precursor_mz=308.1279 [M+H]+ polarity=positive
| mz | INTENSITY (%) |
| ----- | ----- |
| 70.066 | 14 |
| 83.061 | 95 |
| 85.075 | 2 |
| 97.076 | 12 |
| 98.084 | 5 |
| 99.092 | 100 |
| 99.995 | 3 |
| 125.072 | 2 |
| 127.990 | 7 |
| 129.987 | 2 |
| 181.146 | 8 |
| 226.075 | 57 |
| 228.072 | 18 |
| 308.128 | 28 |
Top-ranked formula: C14H18ClN5O. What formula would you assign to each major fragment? 226.075 C10H13ClN3O+, 181.146 C9H17N4+, 127.990 C5H3ClNO+, 99.092 C5H11N2+, 98.084 C5H10N2+, 97.076 C5H9N2+, 83.061 C4H7N2+, 70.066 C4H8N+. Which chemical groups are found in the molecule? amide; tertiary amine; piperazine; imidazole; aryl chloride. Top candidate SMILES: CN1CCN(C(=O)c2cc(Cl)c[nH]2)CC1c1nccn1C. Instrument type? Bruker timsTOF Pro 2. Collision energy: 20/40/60 eV combined. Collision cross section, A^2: 169.0.
